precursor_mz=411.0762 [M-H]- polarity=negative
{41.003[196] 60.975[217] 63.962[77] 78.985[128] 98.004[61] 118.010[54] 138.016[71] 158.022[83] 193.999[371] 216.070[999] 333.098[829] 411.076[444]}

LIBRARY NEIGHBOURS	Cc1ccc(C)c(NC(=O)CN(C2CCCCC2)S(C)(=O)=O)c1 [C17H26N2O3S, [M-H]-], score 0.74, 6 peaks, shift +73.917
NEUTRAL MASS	412.0835
CANDIDATE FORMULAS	C16H20ClF3N2O3S (-0.1 ppm), C24H16ClF3O (-1.7 ppm), C19H14ClFN6O2 (-3.9 ppm), C10H16ClF2N10O2P (-4.2 ppm); 130 CHNOPSFCl formulas within 5 ppm
FORMULA	C16H20ClF3N2O3S
PRECURSOR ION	C16H19ClF3N2O3S-
SMILES	CS(=O)(=O)N(CC(=O)Nc1cc(C(F)(F)F)ccc1Cl)C1CCCCC1
INSTRUMENT	Orbitrap ID-X, MSn scans merged into one pseudo-MS2
COLLISION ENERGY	merged NCE 20/30/40/60
